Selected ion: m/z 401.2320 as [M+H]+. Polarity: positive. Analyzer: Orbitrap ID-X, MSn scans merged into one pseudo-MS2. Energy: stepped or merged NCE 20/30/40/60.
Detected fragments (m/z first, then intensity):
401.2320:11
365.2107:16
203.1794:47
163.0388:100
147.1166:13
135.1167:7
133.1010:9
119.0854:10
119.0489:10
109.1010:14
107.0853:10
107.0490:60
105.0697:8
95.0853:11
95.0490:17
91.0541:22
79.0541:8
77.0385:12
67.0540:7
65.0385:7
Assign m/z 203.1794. C15H23+
Formula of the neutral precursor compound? C24H32O5
What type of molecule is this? Coumarins and derivatives
Deduced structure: CC1(C)C(O)CCC2(C)C(COc3ccc4ccc(=O)oc4c3)C(C)(O)CCC12
Compound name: 7-[(2,6-dihydroxy-2,5,5,8a-tetramethyl-3,4,4a,6,7,8-hexahydro-1H-naphthalen-1-yl)methoxy]chromen-2-one
Occurrence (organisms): Ferula assa-foetida, Ferula sinaica, Ferula sinkiangensis and 9 more
